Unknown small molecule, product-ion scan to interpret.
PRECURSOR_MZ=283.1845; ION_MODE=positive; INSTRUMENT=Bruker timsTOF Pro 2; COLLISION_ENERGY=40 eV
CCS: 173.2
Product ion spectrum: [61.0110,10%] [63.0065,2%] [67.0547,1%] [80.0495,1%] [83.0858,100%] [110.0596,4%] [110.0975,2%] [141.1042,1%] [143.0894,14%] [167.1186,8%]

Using [M+H]+, the arithmetic 283.1845 - 1.0073 gives 282.1772 Da for M.
The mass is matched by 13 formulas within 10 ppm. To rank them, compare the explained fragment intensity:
C15H26N2OS +2.3 ppm, 99%
C8H23FN8S +7.7 ppm, 94%
C12H27FN2O2S -1.8 ppm, 92%
Evidence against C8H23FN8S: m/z 141.1042 is matched only by C7H13N2O+ from C15H26N2OS.
Formula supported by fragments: C15H26N2OS, +2.3 ppm, RDBE 4.
Going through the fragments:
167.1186 C9H15N2O+, loss of C6H12S
143.0894 C8H15S+, loss of C7H12N2O
110.0596 C6H8NO+, loss of C9H19NS
83.0858 C6H11+, loss of C9H16N2OS
61.0110 C2H5S+, loss of C13H22N2O
Rough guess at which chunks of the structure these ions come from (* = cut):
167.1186 *CCN1CCC2(CNC(=O)C2)C1
143.0894 *CCSC1CCCCC1
83.0858 *C1CCCCC1
The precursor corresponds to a C15H26N2OS species with structure O=C1CC2(CCN(CCSC3CCCCC3)C2)CN1.
